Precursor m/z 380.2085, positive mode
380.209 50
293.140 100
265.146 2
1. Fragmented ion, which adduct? [M+H]+
2. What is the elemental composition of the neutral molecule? C21H25N5O2
3. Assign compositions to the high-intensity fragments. 293.140 C17H17N4O+
4. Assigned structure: N#Cc1ccc(CNCC2CCn3ncc(C(=O)N4CCOCC4)c3C2)cc1
5. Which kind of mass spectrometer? Bruker timsTOF Pro 2
6. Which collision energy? 20 eV
7. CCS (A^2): 195.2
